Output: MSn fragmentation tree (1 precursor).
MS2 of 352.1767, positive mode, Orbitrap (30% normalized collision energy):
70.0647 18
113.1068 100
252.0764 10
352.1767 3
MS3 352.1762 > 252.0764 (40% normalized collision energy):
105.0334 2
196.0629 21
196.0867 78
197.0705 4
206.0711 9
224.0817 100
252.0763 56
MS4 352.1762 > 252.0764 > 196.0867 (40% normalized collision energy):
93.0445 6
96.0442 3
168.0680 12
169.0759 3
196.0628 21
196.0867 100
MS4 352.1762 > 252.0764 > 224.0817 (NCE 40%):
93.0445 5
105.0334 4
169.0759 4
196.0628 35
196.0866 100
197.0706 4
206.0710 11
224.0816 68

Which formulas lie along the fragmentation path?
C19H22N5O2+ -(C5H12N2)-> C14H10N3O2+ -(C2O2)-> C12H10N3+
C19H22N5O2+ -(C5H12N2)-> C14H10N3O2+ -(CO)-> C13H10N3O+
Which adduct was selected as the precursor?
[M+H]+
Proposed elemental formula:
C19H21N5O2
Any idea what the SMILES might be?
CN1CCN(CC(=O)N2c3ccccc3C(=O)Nc3cccnc32)CC1
Name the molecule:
pirenzepine
